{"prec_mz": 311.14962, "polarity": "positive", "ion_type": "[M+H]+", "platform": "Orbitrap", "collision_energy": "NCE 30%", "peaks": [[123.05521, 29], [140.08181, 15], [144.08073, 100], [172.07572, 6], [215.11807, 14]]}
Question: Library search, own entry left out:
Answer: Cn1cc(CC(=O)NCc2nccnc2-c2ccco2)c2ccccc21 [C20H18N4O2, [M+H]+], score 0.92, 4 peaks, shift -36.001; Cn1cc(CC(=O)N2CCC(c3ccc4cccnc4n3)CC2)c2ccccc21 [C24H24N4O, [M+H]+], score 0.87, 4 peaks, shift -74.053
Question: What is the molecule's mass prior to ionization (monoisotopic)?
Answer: 310.1430
Question: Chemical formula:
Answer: C17H18N4O2
Question: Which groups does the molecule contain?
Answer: amide, benzene ring, indole
Question: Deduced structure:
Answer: c1ccc2c(c1)c(CC(=O)NCCn1ncccc1=O)cn2C
